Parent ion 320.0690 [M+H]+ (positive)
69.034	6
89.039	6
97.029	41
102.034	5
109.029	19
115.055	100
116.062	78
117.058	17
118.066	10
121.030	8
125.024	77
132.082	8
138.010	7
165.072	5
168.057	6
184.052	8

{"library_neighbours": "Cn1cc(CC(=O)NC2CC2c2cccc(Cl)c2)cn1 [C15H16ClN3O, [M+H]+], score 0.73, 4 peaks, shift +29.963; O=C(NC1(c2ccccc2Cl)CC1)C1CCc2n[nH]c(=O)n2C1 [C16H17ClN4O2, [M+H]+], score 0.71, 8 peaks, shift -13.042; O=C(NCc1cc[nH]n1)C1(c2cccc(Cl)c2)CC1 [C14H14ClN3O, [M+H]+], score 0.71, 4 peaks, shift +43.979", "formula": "C16H14ClNO4", "name": "2-(3-{[1-(2-chlorophenyl)cyclopropyl]carbamoyl}furan-2-yl)acetic acid", "smiles": "O=C(O)Cc1occc1C(=O)NC1(c2ccccc2Cl)CC1", "instrument": "Bruker timsTOF Pro 2", "collision_energy": "60 eV", "ccs": "169.7"}
